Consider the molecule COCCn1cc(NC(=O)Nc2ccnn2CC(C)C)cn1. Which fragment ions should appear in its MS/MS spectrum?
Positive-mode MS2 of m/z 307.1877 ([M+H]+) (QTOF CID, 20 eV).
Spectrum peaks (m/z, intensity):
<peak_mz>307.189 251.126 168.077 166.098 142.098 140.119 110.035 84.056</peak_mz>
<ab>100 40 32 63 53 24 8 8</ab>
